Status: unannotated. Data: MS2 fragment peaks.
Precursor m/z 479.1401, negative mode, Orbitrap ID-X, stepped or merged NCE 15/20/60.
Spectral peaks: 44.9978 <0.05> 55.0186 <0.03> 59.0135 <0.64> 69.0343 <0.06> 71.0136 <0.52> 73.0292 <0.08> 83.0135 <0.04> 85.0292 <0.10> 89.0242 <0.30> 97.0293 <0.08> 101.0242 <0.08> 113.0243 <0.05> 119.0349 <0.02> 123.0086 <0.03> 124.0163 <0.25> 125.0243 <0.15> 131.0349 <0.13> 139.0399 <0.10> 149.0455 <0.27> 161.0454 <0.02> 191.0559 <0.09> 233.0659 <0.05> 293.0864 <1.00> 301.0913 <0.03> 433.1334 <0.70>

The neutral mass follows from [M+HCOO]- as 479.1401 - 44.9982 = 434.1419 Da.
We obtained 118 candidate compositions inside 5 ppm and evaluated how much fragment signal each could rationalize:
C18H25F2N2O6P +0.2 ppm, 100%
C18H25F3N4OS2 -0.7 ppm, 100%
C18H26O12 -1.2 ppm, 99%
C17H21F3N4O6 +1.3 ppm, 100%
C18H17F3N8O2 -1.7 ppm, 100%
Candidate C18H26O12 preferred (-1.2 ppm, RDBE 6); candidates such as C17H21F3N4O6 achieve the same coverage only with more heteroatom kinds.
Observed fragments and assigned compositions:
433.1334 C18H25O12-, loss of formic acid from the adduct (CH2O2)
293.0864 C11H17O9-, loss of C8H10O5
149.0455 C5H9O5-, loss of C14H18O9
124.0163 C6H4O3-, loss of C13H23O11
89.0242 C3H5O3-, loss of C16H22O11
71.0136 C3H3O2-, loss of C16H24O12
59.0135 C2H3O2-, loss of C17H24O12; acetate or sugar cross-ring ion
Each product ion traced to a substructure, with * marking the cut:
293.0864 *C1OC(COC2OCC(O)C(O)C2O)C(O)C(O)C1O
149.0455 *OC1OCC(O)C(O)C1O
124.0163 *Oc1ccc(O)c(O*)c1
71.0136 *CC(O)C(*)O
The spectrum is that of 2-(4-Hydroxy-3-methoxyphenoxy)-6-[(3,4,5-trihydroxyoxan-2-yl)oxymethyl]oxane-3,4,5-triol, C18H26O12, SMILES COc1cc(OC2OC(COC3OCC(O)C(O)C3O)C(O)C(O)C2O)ccc1O.
What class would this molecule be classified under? Carbohydrates and carbohydrate conjugates
Source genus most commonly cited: Atractylodes
